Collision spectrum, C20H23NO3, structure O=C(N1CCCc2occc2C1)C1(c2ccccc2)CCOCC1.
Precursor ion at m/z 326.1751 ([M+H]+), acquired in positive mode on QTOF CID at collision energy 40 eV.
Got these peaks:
# +++, 30-100%
91.0549 [C7H7+]	103.0548 [C8H7+]	105.0705 [C8H9+]	117.0705 [C9H9+]	121.0655 [C8H9O+]	131.0863 [C10H11+]	143.0863 [C11H11+]	161.0970 [C11H13O+]
# ++, 5-30%
77.0395 [C6H5+]	93.0705 [C7H9+]	128.0628 [C10H8+]
